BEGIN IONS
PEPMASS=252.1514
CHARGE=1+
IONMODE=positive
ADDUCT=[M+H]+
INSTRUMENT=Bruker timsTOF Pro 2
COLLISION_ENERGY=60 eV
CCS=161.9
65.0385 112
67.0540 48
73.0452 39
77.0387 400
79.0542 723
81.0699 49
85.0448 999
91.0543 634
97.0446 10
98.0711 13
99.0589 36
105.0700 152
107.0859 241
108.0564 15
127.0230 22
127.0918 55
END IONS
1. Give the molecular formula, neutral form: C13H18FN3O
2. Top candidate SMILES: N(C(=O)C12CCC(F)(CC1)CC2)c1cc(C)n[nH]1
3. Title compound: 4-fluoro-N-(3-methyl-1H-pyrazol-5-yl)bicyclo[2.2.2]octane-1-carboxamide
